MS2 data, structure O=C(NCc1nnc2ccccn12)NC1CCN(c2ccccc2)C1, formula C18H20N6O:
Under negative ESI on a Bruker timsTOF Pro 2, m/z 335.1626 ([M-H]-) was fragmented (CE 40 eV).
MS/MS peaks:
212.1088; I=2
203.1397; I=7
189.1036; I=5 [C11H13N2O-]
173.0484; I=13 [C8H5N4O-]
142.0681; I=5 [C10H8N-]
118.0409; I=100 [C6H4N3-]
106.0658; I=6 [C7H8N-]
